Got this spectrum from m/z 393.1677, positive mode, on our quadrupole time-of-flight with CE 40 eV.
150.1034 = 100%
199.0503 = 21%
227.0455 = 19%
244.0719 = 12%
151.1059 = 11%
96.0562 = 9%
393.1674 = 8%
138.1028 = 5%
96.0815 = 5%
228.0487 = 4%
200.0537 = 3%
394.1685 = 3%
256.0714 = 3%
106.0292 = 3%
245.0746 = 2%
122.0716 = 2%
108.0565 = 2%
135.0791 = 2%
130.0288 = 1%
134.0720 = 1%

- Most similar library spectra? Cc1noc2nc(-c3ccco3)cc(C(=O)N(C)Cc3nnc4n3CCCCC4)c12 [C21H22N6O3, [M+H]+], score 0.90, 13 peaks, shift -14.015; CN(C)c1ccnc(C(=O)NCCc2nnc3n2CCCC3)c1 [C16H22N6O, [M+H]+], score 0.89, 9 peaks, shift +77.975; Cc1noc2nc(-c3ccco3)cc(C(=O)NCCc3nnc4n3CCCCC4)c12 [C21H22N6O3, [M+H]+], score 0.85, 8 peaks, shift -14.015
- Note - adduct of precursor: [M+H]+
- Molecular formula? C20H20N6O3
- Which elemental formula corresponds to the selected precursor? C20H21N6O3+
- SMILES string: Cc1noc2nc(-c3ccco3)cc(C(=O)NCc3nnc4n3CCCCC4)c12
